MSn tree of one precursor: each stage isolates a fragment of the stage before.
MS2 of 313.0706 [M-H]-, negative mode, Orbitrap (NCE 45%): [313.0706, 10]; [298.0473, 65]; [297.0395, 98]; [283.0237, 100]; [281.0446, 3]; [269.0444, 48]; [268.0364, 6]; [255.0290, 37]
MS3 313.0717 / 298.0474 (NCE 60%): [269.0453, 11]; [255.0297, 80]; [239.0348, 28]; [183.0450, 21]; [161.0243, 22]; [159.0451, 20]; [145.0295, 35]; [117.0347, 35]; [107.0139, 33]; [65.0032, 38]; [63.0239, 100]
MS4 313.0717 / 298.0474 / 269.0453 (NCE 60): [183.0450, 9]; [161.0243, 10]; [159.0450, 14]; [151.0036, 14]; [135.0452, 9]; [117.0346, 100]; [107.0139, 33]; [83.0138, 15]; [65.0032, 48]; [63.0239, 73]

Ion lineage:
C17H13O6-, minus CH3 gives C16H10O6-, minus CHO gives C15H9O5-
Question: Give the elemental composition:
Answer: C17H14O6
Question: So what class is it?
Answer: Phenylpropanoids and polyketides / Flavonoids
Question: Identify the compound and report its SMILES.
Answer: COc1cc(O)c2c(=O)cc(-c3ccc(O)c(OC)c3)oc2c1
Question: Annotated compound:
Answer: Velutin
Question: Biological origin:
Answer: Lethedon tannensis, Artemisia gmelinii, Vernonanthura nudiflora, Chromolaena meridensis and others
